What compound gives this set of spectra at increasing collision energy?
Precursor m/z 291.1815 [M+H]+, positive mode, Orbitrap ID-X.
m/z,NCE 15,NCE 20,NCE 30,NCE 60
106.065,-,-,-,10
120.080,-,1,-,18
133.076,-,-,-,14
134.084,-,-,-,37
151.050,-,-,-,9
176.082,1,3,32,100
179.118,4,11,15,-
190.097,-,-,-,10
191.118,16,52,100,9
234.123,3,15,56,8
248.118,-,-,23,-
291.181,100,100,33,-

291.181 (C15H23N4O2+) is most intense at low collision energy but is overtaken by 176.082 (C9H10N3O+) at high collision energy.
1. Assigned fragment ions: 234.123 C12H16N3O2+; 191.118 C11H15N2O+; 179.118 C10H15N2O+; 176.082 C9H10N3O+; 134.084 C8H10N2+; 133.076 C8H9N2+
2. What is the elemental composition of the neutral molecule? C15H22N4O2
3. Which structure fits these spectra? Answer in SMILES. CC1CN(c2ccc(CNC(=O)NC3CC3)cn2)CCO1
